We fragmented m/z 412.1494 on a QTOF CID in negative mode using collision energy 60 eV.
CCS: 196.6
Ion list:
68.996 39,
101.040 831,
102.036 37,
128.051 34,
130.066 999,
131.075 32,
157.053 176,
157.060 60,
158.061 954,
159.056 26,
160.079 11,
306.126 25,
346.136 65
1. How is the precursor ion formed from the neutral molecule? [M+HCOO]-
2. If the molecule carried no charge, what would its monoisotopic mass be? 367.1508
3. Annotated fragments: 346.136 C18H18F2N3O2-, 158.061 C10H8NO-, 157.053 C10H7NO-, 130.066 C9H8N-, 68.996 CF3-
4. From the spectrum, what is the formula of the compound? C18H20F3N3O2
5. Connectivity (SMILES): Cn1cc(C(=O)NC2CCCN(CC(F)(F)F)C2)c2ccccc2c1=O
